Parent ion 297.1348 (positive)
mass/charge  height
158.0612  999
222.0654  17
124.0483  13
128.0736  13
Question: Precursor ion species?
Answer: [M+H]+
Question: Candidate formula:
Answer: C16H16N4O2
Question: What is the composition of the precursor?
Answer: C16H17N4O2+
Question: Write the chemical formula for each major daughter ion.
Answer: 158.0612 C10H8NO+
Question: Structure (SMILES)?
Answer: Cc1ccc2cc(C(=O)NCc3nnc(C4CC4)o3)[nH]c2c1
Question: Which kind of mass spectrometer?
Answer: Bruker timsTOF Pro 2
Question: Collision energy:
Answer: 20 eV
Question: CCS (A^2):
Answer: 243.2
